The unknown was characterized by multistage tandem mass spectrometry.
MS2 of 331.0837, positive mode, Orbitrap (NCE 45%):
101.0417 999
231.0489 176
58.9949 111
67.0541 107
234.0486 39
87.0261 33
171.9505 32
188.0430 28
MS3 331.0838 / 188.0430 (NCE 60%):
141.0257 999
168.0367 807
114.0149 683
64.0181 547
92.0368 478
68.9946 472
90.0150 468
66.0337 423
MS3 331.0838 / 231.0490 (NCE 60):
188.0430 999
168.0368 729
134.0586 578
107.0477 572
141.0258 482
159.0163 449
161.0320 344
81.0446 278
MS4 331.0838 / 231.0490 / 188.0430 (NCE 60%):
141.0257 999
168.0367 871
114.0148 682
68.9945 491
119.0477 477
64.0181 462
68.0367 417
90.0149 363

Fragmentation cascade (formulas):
C13H14F3N4OS+, minus C6H9NOS gives C7H5F3N3+
C13H14F3N4OS+, minus C5H8S gives C8H6F3N4O+, minus CHNO gives C7H5F3N3+
ADDUCT	[M+H]+
FORMULA	C13H13F3N4OS
SMILES	O=C(NC1CCCSC1)c1nc(C(F)(F)F)n2ccncc12
NAME	N-(thian-3-yl)-3-(trifluoromethyl)imidazo[1,5-a]pyrazine-1-carboxamide
